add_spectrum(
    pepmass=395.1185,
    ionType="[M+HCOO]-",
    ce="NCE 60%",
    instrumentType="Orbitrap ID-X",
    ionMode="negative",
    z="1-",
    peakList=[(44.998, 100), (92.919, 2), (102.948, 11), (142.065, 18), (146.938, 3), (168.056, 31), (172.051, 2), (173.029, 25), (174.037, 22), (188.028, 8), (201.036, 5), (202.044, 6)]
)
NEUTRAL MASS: 350.1201
PRECURSOR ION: C20H19N4O3S-
FRAGMENTS: 202.044 C10H8N3S-; 188.028 C9H6N3S-
FORMULA: C19H18N4OS
RDBE: 13
GROUPS: amide; thioether; benzene ring; pyridine
SMILES: Cc1ccc(CNC(=O)CSc2ccc(-c3ccncc3)nn2)cc1
